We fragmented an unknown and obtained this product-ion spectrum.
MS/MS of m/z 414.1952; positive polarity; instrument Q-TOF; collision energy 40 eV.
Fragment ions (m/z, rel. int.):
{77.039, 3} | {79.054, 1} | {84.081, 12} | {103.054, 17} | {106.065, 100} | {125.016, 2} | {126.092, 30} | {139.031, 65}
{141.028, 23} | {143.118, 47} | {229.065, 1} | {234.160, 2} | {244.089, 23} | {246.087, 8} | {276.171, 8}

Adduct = [M+H]+
Neutral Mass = 413.1870
Precursor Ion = C23H29ClN3O2+
Fragments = 276.171 C15H22N3O2+, 244.089 C15H15ClN+, 143.118 C7H15N2O+, 139.031 C8H8Cl+, 126.092 C7H12NO+, 106.065 C7H8N+, 103.054 C8H7+, 84.081 C5H10N+
Diagnostic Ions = 125.016 = chlorobenzyl; 84.081 = tetrahydropyridinium (piperidine type); 77.039 = phenyl
Formula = C23H28ClN3O2
Rdbe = 11
Groups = amide, aniline nitrogen, benzene ring, piperidine, aryl chloride
Smiles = CC(=O)N1CCC(NC(=O)CN(c2ccccc2)C(C)c2ccc(Cl)cc2)CC1
